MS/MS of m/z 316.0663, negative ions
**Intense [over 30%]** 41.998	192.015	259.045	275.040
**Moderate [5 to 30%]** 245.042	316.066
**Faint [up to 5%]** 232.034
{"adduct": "[M-H]-", "formula": "C14H12FN5OS", "class": "Azoles / Thiazoles", "name": "N-[4-(4-Fluoro-phenyl)-3H-thiazol-2-ylidene]-N'-[1-(4-methyl-furazan-3-yl)-ethylidene]-hydrazine", "smiles": "CC(=NNc1nc(-c2ccc(F)cc2)cs1)c1nonc1C", "instrument": "Orbitrap ID-X", "collision_energy": "30% (normalized)"}
